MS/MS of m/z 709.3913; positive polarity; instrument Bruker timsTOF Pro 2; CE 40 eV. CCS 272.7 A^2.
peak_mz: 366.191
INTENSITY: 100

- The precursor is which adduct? [2M+Na]+
- Which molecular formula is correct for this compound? C18H25N5O2
- Fragmentation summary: 366.191 C18H25N5NaO2+
